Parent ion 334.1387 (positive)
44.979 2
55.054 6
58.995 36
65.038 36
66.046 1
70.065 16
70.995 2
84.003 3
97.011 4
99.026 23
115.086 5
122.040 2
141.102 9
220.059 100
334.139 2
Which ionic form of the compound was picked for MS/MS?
[M+H]+
Neutral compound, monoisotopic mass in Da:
333.1311
Formula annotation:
C17H20FN3OS
Give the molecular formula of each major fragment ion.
220.059 C12H11FNS+, 70.065 C4H8N+, 65.038 C5H5+
Can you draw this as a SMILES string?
Cc1nc(-c2ccc(F)cc2)sc1C(C)NC(=O)C1CCCN1
MS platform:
Orbitrap ID-X, MSn scans merged into one pseudo-MS2
Which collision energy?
merged NCE 15/20/40/60
